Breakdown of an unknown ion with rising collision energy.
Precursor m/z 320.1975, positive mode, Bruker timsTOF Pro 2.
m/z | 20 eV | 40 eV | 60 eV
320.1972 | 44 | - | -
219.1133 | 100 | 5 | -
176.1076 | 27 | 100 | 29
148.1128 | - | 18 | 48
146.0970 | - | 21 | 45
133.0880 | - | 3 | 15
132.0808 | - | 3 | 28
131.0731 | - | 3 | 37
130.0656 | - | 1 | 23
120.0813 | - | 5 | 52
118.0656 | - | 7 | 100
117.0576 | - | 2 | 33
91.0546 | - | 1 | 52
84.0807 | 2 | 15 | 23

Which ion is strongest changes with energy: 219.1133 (C12H15N2O2+) at the low end, 118.0656 (C8H8N+) at the high end.
Precursor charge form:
[M+H]+
Give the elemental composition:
C17H25N3O3
Give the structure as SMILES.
C(=O)(NCc1ccccc1N1CCOCC1)N1CCCC(O)C1
Name:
3-hydroxy-N-{[2-(morpholin-4-yl)phenyl]methyl}piperidine-1-carboxamide
